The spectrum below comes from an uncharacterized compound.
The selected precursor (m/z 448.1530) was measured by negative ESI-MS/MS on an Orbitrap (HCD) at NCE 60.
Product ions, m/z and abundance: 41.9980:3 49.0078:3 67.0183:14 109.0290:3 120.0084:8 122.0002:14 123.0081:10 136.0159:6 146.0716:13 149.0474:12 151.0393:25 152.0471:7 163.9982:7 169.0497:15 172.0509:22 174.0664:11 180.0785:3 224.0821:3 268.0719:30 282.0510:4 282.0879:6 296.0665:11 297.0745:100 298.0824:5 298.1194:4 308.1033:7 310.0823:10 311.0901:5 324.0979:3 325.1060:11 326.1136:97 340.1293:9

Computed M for [M-H]-: 448.1530 + 1.0073 = 449.1603
My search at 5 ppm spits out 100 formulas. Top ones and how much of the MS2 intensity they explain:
C14H24FN9O5S -0.5 ppm, 99%
C21H24FN3O7 +1.0 ppm, 100%
C17H29ClN5O5P +1.8 ppm, 97%
C17H23N9O4S +2.0 ppm, 100%
C21H27N3O6S -4.0 ppm, 100%
Coverage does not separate C21H27N3O6S from C21H24FN3O7; the formula is C21H27N3O6S (-4.0 ppm, RDBE 10).
Candidate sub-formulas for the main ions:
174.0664 C9H8N3O-, loss of C12H18O5S
146.0716 C8H8N3-, loss of C13H18O6S
41.9980 CNO-, loss of C20H26N2O5S; cyanate
Verdict: CCOc1cc(C(=O)Nc2ccc3c(c2)N(C)S(=O)(=O)N3C)cc(OCC)c1OCC (formula C21H27N3O6S).
